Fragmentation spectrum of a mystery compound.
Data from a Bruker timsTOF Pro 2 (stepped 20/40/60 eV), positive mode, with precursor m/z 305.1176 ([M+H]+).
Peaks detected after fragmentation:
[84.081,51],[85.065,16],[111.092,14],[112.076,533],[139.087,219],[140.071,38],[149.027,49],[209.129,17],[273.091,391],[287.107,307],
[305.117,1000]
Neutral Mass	304.1093
Precursor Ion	C12H21N2O5S+
Formula	C12H20N2O5S
Smiles	COC1CS(=O)(=O)CC1NC(=O)C1(C)CCN(C)C1=O
